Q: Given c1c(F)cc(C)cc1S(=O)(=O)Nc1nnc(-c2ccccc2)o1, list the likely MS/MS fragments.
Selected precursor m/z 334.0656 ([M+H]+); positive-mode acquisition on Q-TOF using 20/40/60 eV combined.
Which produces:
peaks <- data.frame(mz = c(77.0388, 83.0292, 89.0388, 91.0421, 105.0338, 109.0453, 118.0531, 137.0515, 161.0589, 173.0073, 334.0664),
  RelativeIntensity = c(6, 20, 2, 5, 2, 100, 14, 3, 16, 24, 38))
